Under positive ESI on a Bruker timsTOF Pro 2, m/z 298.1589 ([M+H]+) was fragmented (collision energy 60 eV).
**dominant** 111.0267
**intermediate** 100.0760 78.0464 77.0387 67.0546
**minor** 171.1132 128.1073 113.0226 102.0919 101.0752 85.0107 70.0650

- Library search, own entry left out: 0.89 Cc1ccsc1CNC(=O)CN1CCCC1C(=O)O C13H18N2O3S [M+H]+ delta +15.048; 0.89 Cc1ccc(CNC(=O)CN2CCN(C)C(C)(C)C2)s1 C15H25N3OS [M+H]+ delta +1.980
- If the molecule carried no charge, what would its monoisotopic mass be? 297.1511
- Which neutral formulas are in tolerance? C14H23N3O2S (+1.8 ppm), C13H25ClFNO3 (+3.1 ppm), C12H28NO3PS (-3.8 ppm), C11H22ClF2N5 (-5.2 ppm); 22 CHNOPSFCl formulas within 10 ppm
- Formula: C14H23N3O2S
- Deduce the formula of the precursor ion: C14H24N3O2S+
- Which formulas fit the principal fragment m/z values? 111.0267 C6H7S+; 100.0760 C5H10NO+; 78.0464 C6H6+
- Assigned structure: Cc1ccsc1CNC(=O)NCCCN1CCOCC1
